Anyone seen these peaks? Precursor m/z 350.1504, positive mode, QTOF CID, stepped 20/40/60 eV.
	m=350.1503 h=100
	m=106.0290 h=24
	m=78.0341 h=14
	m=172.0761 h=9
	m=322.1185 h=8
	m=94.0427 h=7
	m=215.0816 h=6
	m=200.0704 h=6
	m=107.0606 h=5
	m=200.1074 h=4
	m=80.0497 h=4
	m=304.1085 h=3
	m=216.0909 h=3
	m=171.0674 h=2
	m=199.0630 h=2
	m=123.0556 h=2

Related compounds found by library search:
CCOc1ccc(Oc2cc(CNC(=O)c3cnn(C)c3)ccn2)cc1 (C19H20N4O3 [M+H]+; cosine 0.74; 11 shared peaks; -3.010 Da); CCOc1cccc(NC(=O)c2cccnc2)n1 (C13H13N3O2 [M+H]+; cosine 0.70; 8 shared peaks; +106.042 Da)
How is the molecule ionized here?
[M+H]+
Empirical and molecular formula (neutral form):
C20H19N3O3
Assign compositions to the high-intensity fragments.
322.1185 C18H16N3O3+, 215.0816 C12H11N2O2+, 172.0761 C11H10NO+, 106.0290 C6H4NO+, 78.0341 C5H4N+
Which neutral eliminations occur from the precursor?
C2H4 (ethylene) to 322.1185
Tentative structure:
CCOc1ccc(Oc2cc(CNC(=O)c3ccncc3)ccn2)cc1
